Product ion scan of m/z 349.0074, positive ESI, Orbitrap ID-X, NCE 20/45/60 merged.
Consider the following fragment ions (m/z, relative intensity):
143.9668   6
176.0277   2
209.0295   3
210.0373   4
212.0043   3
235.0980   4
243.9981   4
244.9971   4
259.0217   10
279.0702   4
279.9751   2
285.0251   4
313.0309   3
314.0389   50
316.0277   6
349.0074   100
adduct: [M+H]+
neutral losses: Cl (a chlorine radical) to 314.0389
formula: C15H10Cl2N4S
rdbe: 12
groups: benzene ring; thiophene; aryl chloride
smiles: Cc1nnc2n1-c1sc(Cl)cc1C(c1ccccc1Cl)=NC2
